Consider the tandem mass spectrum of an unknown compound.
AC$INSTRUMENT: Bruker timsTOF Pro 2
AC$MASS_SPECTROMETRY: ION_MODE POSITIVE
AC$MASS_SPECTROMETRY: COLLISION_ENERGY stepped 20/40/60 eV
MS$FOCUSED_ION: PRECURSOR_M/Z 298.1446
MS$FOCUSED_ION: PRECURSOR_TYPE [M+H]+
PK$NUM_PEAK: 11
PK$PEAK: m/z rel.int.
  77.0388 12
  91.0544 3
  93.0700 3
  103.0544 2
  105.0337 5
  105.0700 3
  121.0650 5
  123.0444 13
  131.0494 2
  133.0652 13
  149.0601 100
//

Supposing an [M+H]+ ion, M works out to 298.1446 - 1.0073 = 297.1373 Da.
25 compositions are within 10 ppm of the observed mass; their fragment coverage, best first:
C15H20FNO4 -1.1 ppm, 100%
C18H19NO3 +2.8 ppm, 100%
C12H20N5O2P +6.3 ppm, 100%
C11H16FN7O2 +8.0 ppm, 100%
Equal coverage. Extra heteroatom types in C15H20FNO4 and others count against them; C18H19NO3 stands (+2.8 ppm, RDBE 10).
Fragment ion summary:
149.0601 C9H9O2+, loss of C9H11NO
133.0652 C9H9O+, loss of C9H11NO2
123.0444 C7H7O2+, loss of C11H13NO
121.0650 C8H9O+, loss of C10H11NO2
77.0388 C6H5+, loss of C12H15NO3; phenyl
Best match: N(Cc1ccc2c(c1)OCCO2)C(=O)c1ccc(C)cc1C [C18H19NO3]
